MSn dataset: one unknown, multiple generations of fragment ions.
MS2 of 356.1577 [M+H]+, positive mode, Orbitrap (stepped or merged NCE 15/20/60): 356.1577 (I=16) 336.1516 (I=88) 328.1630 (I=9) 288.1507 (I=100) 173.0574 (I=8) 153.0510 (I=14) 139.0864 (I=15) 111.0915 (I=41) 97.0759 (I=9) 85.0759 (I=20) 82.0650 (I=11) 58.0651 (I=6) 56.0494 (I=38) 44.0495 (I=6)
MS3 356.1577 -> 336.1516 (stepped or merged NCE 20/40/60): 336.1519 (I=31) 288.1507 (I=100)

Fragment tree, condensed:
C17H21F3N3O2+ -(FH)-> C17H20F2N3O2+
formula	C17H20F3N3O2
smiles	O=C1CN(C2CN(C(=O)CCc3ccc(C(F)(F)F)cc3)C2)CCN1
